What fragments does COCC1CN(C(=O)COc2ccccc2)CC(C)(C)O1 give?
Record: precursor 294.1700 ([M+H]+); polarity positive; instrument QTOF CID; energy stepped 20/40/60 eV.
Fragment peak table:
    294.1701   1.00
    276.1604   0.25
    262.1446   0.31
    222.1132   0.07
    186.1134   0.05
    172.1345   0.13
    170.1184   0.04
    160.1341   0.06
    156.1030   0.04
    154.0872   0.07
    142.1236   0.04
    114.0922   0.07
    107.0498   0.11
    84.0815   0.09
    79.0549   0.04
    77.0393   0.17
